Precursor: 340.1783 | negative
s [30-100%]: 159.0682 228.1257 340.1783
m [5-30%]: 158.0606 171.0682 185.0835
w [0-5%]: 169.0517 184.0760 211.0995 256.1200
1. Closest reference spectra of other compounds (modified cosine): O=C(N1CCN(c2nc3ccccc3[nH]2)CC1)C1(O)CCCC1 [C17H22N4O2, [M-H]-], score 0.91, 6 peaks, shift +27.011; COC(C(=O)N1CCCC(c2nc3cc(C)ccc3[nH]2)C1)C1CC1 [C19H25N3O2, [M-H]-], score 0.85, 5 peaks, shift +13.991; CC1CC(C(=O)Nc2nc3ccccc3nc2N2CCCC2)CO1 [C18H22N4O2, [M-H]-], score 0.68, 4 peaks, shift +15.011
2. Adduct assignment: [M-H]-
3. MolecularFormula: C18H23N5O2
4. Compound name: 2-cyclobutyl-2-hydroxy-1-{4-[3-(pyridin-3-yl)-1H-pyrazol-5-yl]piperazin-1-yl}ethan-1-one
5. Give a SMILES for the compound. O=C(C(O)C1CCC1)N1CCN(c2cc(-c3cccnc3)n[nH]2)CC1
6. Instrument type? Bruker timsTOF Pro 2
7. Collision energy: stepped 20/40/60 eV
8. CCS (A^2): 191.3
